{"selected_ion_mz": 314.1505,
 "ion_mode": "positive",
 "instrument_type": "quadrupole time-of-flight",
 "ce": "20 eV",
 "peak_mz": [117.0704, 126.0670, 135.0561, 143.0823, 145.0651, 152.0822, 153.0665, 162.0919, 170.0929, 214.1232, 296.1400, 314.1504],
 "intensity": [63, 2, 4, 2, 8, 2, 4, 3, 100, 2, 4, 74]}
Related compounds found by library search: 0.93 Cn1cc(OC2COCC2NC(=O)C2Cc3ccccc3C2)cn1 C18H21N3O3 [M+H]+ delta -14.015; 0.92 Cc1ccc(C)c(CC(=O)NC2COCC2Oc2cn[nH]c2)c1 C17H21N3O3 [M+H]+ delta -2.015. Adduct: [M+H]+. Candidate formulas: C10H25ClN5O2P (-0.7 ppm), C17H19N3O3 (+1.9 ppm), C14H23ClF3NO (+3.8 ppm), C11H21F2N3O5 (-5.4 ppm); 35 CHNOPSFCl formulas within 10 ppm. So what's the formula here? C17H19N3O3. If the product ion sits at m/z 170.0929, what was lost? C10H8O. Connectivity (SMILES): O=C(NC1COCC1Oc1cn[nH]c1)C1Cc2ccccc2C1.
